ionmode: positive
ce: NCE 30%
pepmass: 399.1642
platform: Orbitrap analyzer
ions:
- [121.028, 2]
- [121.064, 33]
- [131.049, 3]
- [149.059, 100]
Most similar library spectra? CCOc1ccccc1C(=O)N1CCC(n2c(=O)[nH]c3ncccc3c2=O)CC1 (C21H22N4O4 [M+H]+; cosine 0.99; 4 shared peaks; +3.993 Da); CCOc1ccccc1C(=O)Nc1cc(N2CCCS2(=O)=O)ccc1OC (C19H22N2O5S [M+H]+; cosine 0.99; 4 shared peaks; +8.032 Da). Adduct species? [M+H]+. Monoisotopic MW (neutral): 398.1566. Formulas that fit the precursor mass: C18H21F3N4O3 (+0.9 ppm), C19H26O9 (-1.9 ppm), C17H32Cl2N2O2S (+1.9 ppm), C22H24FN2O2P (+2.5 ppm), C23H27ClN2S (-3.6 ppm); 65 CHNOPSFCl formulas within 5 ppm. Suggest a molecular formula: C18H21F3N4O3. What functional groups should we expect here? amide, benzene ring, piperidine, trifluoromethyl. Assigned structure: C1CC(n2nc(C(F)(F)F)n(C)c2=O)CCN1C(=O)c1ccccc1OCC.
